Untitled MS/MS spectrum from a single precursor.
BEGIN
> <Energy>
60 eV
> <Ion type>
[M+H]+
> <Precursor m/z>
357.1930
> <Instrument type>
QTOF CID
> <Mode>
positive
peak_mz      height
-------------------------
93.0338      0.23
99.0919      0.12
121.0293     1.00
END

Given [M+H]+, one obtains M = 357.1930 - 1.0073 = 356.1857 Da.
For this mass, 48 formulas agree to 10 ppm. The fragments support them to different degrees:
C12H24N10OS +0.6 ppm, 100%
C16H25FN4O4 -0.7 ppm, 100%
C19H24N4O3 +2.5 ppm, 100%
Result: C19H24N4O3 (+2.5 ppm, RDBE 10). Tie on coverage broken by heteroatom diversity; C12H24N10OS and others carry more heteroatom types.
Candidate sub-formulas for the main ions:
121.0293 C7H5O2+, loss of C12H20N4O
99.0919 C5H11N2+, loss of C14H14N2O3
93.0338 C6H5O+, loss of C13H20N4O2
Each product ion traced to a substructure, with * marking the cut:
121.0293 *C(=O)c1ccc(O)cc1
99.0919 *CN1CCN(*)CC1
93.0338 *c1ccc(O)cc1
Name: 4-{4-[(3-cyclopentyl-1,2,4-oxadiazol-5-yl)methyl]piperazine-1-carbonyl}phenol; Formula: C19H24N4O3; SMILES: O=C(c1ccc(O)cc1)N1CCN(Cc2nc(C3CCCC3)no2)CC1
A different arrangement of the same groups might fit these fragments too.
